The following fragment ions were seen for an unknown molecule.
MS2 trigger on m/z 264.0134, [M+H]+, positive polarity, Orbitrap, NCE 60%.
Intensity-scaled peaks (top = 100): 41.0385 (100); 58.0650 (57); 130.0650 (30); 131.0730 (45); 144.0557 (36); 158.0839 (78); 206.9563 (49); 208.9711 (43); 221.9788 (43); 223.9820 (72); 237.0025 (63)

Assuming [M+H]+, what neutral mass results? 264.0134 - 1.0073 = 263.0061 Da.
Allowing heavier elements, C11H10BrN3 fits at +1.2 ppm (RDBE 8).
Peak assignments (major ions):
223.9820 C8H7BrN3+, loss of C3H4
208.9711 C8H6BrN2+, loss of C3H5N
206.9563 C8H4BrN2+, loss of C3H7N
144.0557 C8H6N3+, loss of C3H5Br
58.0650 C3H8N+, loss of C8H3BrN2
41.0385 C3H5+, loss of C8H6BrN3
Explained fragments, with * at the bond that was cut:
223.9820 *Nc1ncnc2ccc(Br)cc12
208.9711 *c1ncnc2ccc(Br)cc12
206.9563 *c1ncnc2ccc(Br)cc12
144.0557 *Nc1ncnc2ccc(*)cc12
What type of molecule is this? Benzodiazines
Matched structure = SMER28, C11H10BrN3, C=CCNc1ncnc2ccc(Br)cc12
